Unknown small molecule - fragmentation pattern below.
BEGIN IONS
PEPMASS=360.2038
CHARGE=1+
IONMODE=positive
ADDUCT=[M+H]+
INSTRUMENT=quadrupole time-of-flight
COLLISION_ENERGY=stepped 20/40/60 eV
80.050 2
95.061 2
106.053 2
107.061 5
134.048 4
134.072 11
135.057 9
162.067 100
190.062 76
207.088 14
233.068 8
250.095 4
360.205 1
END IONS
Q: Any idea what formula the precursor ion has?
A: C18H26N5O3+
Q: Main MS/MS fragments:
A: 250.095 C10H12N5O3+, 233.068 C10H9N4O3+, 207.088 C9H11N4O2+, 190.062 C9H8N3O2+, 162.067 C8H8N3O+, 135.057 C7H7N2O+, 134.072 C7H8N3+, 107.061 C6H7N2+
Q: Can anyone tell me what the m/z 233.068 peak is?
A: C10H9N4O3+
Q: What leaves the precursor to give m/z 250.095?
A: C8H14
Q: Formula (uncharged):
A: C18H25N5O3
Q: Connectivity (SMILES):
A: Cc1nn(CC(=O)NC(=O)NC2CCCC(C)C2C)c(=O)c(C#N)c1C
Q: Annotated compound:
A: 1-[2-(5-cyano-3,4-dimethyl-6-oxo-1,6-dihydropyridazin-1-yl)acetyl]-3-(2,3-dimethylcyclohexyl)urea
